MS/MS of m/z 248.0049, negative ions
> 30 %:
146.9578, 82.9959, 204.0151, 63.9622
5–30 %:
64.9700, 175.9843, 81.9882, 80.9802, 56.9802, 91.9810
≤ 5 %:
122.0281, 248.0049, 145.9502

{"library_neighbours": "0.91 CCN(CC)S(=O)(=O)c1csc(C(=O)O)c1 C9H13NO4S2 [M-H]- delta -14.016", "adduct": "[M-H]-", "neutral_mass": "249.0129", "formula": "C8H11NO4S2", "groups": "carboxylic acid, sulfonamide, thiophene", "smiles": "CCN(C)S(=O)(=O)c1csc(C(=O)O)c1", "instrument": "Orbitrap ID-X, MSn scans merged into one pseudo-MS2", "collision_energy": "NCE 15/20/40/60 merged"}
